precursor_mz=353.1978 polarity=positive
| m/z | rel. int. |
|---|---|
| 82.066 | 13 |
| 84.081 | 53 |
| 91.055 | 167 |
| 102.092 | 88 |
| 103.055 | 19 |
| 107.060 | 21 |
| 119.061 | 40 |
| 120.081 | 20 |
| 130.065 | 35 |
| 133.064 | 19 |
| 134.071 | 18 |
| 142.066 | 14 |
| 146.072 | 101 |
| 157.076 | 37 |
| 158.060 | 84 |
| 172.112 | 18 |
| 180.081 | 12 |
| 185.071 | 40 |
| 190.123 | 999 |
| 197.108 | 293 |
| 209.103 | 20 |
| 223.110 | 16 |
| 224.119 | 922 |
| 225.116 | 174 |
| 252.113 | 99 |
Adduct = [M+H]+
Neutral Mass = 352.1899
Candidate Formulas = C17H33FO2S2 (-0.2 ppm), C20H24N4O2 (+1.7 ppm), C15H25ClN8 (+4.1 ppm), C14H26F2N4O4 (-4.8 ppm), C25H24N2 (-9.7 ppm); 42 CHNOPSFCl formulas within 10 ppm
Formula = C20H24N4O2
Precursor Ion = C20H25N4O2+
Fragments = 225.116 C13H13N4+; 224.119 C14H14N3+; 197.108 C13H13N2+; 190.123 C12H16NO+; 91.055 C7H7+
Smiles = O=C(Nc1cnc(C2CC2)nc1)C(c1ccccc1)N1CCC(O)CC1
Instrument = Bruker timsTOF Pro 2
Collision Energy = 40 eV
Ccs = 195.9
